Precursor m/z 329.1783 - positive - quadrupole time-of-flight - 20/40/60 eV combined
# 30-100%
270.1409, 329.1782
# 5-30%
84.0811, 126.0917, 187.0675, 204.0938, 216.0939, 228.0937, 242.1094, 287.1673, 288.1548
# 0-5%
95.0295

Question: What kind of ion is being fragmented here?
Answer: [M+H]+
Question: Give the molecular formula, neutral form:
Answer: C18H21FN4O
Question: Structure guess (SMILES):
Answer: CC(=O)NC1CCCN(c2nnc(-c3cccc(F)c3)cc2C)C1
